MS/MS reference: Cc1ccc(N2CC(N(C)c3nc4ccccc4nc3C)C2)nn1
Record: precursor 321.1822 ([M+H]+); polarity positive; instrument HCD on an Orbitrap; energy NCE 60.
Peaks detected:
44.0493,6% C2H6N+; 67.0538,7%; 79.0538,6%; 109.0756,100%; 120.0549,5% C6H6N3+; 124.0864,5% C6H10N3+; 125.0708,5%; 132.0554,9% C7H6N3+; 136.0865,42% C7H10N3+; 146.0709,31% C8H8N3+; 150.1020,10% C8H12N3+; 157.0755,8% C10H9N2+; 162.1022,5% C9H12N3+; 184.0865,5% C11H10N3+; 188.1186,6% C11H14N3+; 190.1336,16%; 198.1023,8% C12H12N3+; 218.1286,5%; 321.1802,21% C18H21N6+
